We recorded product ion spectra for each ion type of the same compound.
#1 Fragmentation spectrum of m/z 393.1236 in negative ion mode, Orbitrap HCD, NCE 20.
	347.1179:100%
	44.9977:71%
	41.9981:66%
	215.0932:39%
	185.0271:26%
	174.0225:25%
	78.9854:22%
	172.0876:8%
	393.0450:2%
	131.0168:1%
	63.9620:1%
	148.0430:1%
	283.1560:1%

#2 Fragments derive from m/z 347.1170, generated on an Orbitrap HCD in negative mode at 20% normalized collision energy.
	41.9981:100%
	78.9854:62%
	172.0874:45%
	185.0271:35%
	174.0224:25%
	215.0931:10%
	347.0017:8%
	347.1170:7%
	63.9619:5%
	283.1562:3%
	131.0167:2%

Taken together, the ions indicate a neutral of 348.1254 from 393.1236 as [M+HCOO]-; 348.1243 from 347.1170 as [M-H]-.
Question: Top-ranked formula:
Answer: C16H20N4O3S
Question: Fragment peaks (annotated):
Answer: from the [M+HCOO]- precursor, 347.1179 C16H19N4O3S-; 215.0932 C11H11N4O-; 174.0225 C6H8NO3S-; 78.9854 CH3O2S-; 41.9981 CNO-
Question: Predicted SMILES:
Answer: Cc1cc(NC(=O)NC2(C)CCS(=O)(=O)C2)nn1-c1ccccc1
